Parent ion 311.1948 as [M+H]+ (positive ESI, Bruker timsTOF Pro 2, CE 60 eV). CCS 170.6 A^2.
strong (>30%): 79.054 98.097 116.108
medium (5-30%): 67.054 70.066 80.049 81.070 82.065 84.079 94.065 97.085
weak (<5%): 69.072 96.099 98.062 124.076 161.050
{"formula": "C14H25F3N2O2", "smiles": "C(C(NC(=O)N1CCC(CO)CC1)C(F)(F)F)C(C)(C)C"}
